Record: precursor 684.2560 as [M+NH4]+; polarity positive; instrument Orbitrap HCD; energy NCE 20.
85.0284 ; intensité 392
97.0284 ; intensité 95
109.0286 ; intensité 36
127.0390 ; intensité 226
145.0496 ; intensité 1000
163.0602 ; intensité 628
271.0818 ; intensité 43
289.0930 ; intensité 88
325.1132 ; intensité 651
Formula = C24H42O21
Fragments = 325.1132 C12H21O10+; 289.0930 C12H17O8+; 271.0818 C12H15O7+; 163.0602 C6H11O5+; 145.0496 C6H9O4+; 127.0390 C6H7O3+; 97.0284 C5H5O2+; 85.0284 C4H5O2+
Class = Organooxygen compounds / Carbohydrates and carbohydrate conjugates
Np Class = Carbohydrates / Saccharides
Smiles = OCC1OC(OCC2OC(OCC3OC(OCC4OC(O)C(O)C(O)C4O)C(O)C(O)C3O)C(O)C(O)C2O)C(O)C(O)C1O
Name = Isomaltotetraose
Reported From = Lentinula edodes
